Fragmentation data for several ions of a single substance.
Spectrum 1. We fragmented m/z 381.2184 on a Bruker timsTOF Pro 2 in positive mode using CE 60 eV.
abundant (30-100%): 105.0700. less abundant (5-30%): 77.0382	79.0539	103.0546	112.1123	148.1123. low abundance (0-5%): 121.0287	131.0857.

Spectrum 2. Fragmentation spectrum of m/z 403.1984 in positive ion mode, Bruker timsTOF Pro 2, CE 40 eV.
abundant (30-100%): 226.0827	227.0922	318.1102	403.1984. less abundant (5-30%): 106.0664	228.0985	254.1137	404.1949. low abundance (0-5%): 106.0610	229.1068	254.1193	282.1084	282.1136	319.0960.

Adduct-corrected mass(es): 380.2111 from 381.2184 as [M+H]+; 380.2092 from 403.1984 as [M+Na]+.
FORMULA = C23H28N2O3
FRAGMENTS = from the [M+Na]+ precursor, 318.1102 C18H17NNaO3+, 228.0985 C12H15NNaO2+, 227.0922 C12H14NNaO2+, 226.0827 C12H13NNaO2+, 106.0664 C7H8N+
SMILES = CC(Oc1ccccc1C(=O)N1CCCCC1)C(=O)NCCc1ccccc1
NAME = N-(2-phenylethyl)-2-[2-(piperidine-1-carbonyl)phenoxy]propanamide
